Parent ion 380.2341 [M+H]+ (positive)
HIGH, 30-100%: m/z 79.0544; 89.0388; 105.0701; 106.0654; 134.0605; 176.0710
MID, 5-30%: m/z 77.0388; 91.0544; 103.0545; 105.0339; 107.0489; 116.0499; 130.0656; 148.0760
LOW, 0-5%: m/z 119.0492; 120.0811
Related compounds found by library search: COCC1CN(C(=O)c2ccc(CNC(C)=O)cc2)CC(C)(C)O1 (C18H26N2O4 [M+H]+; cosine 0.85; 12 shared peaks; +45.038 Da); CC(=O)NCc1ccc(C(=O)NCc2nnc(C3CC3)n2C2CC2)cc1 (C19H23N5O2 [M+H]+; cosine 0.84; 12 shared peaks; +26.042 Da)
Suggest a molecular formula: C23H29N3O2
Give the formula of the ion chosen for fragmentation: C23H30N3O2+
Main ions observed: 176.0710 C10H10NO2+; 134.0605 C8H8NO+; 106.0654 C7H8N+; 105.0701 C8H9+; 89.0388 C7H5+
Key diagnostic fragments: 105.0339 = benzoyl, 77.0388 = phenyl
Contained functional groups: amide; tertiary amine; benzene ring; pyrrolidine
Which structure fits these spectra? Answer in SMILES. CC(=O)NCc1ccc(C(=O)NCC2CCN(CCc3ccccc3)C2)cc1
Name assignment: 4-(acetamidomethyl)-N-{[1-(2-phenylethyl)pyrrolidin-3-yl]methyl}benzamide
Which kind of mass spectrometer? Bruker timsTOF Pro 2
CE: 60 eV
CCS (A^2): 196.9
